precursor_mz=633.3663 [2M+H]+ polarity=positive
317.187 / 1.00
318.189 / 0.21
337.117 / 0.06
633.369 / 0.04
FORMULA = C18H24N2O3
FRAGMENTS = 317.187 C18H25N2O3+
INSTRUMENT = Bruker timsTOF Pro 2
COLLISION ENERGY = 20 eV
CCS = 263.4
